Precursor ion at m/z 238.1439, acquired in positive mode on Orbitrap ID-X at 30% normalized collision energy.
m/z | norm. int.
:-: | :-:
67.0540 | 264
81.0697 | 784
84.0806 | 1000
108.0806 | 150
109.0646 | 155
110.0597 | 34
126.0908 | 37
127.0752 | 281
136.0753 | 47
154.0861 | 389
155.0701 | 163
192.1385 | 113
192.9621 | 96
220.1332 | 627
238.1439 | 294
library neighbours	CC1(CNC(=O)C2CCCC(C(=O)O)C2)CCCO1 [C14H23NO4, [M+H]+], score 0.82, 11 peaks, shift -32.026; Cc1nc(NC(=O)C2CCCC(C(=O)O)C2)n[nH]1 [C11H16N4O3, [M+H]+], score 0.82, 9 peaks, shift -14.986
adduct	[M+H-H2O]+
formula	C13H21NO4
precursor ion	C13H20NO3+
groups	carboxylic acid; amide; alcohol
smiles	O=C(O)C1CCCC(C(=O)NCC2(CO)CC2)C1
